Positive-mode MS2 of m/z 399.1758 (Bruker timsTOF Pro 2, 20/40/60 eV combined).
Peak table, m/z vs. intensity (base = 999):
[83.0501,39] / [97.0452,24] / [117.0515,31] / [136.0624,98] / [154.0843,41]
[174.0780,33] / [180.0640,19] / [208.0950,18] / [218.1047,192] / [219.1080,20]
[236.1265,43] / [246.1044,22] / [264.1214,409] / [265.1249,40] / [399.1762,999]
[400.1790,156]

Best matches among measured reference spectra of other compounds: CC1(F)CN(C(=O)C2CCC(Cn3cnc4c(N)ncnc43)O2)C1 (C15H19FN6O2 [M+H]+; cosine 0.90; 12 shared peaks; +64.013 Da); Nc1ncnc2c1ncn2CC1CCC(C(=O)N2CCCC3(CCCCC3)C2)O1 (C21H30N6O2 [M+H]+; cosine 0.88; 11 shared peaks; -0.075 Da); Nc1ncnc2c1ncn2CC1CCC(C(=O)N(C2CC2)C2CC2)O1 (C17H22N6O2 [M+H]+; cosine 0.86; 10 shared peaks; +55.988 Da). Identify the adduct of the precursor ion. [M+H]+. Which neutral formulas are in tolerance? C17H21F3N6O2 (+1.8 ppm), C16H32Cl2N4OS (+2.9 ppm), C11H23F5N6O4 (-3.9 ppm), C27H26OS (-4.8 ppm), C18H30F3O2PS (+7.3 ppm); 114 CHNOPSFCl formulas within 10 ppm. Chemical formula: C17H21F3N6O2. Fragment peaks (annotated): 264.1214 C12H17F3NO2+; 236.1265 C11H17F3NO+; 154.0843 C6H11F3N+; 83.0501 C5H7O+. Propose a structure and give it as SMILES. CC1(CC(F)(F)F)CN(C(=O)C2CCC(Cn3cnc4c(N)ncnc43)O2)C1.
